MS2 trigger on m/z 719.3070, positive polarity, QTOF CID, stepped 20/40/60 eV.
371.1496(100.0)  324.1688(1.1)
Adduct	[2M+Na]+
Formula	C20H20N4O2
